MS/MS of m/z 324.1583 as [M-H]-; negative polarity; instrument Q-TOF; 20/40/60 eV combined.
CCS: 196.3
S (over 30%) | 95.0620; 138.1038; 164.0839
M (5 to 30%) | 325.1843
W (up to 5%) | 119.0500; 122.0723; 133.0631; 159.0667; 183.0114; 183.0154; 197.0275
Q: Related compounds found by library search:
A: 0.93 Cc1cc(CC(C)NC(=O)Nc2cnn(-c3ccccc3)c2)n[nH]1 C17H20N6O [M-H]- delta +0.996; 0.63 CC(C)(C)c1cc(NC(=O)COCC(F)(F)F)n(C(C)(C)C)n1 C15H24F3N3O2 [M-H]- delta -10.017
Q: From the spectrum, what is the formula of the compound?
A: C16H19N7O
Q: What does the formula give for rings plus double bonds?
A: 11
Q: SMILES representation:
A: Cc1cc(CC(C)NC(=O)Nc2cnn(-c3ccccn3)c2)n[nH]1
